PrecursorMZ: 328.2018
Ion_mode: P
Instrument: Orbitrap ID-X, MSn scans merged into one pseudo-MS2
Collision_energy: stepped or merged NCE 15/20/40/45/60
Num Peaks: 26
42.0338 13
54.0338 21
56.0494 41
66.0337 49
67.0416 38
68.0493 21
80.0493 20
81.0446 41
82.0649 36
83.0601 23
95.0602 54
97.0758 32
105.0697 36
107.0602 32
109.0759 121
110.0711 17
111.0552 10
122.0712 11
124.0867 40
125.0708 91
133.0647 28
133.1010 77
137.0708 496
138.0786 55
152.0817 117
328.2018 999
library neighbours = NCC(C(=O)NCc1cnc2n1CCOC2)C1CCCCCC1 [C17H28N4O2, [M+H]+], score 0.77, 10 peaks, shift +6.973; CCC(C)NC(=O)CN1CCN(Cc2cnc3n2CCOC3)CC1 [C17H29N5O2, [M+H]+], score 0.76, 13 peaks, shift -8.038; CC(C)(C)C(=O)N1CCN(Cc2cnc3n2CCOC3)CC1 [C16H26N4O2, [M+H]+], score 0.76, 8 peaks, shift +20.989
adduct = [M+H]+
candidate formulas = C19H25N3O2 (-0.5 ppm), C12H25N9S (-2.6 ppm), C14H25F4N3O (+3.5 ppm); 13 CHNOPSFCl formulas within 5 ppm
formula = C19H25N3O2
groups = amide; benzene ring; imidazole
smiles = CC(C)c1ccc(CCC(=O)NCc2cnc3n2CCOC3)cc1
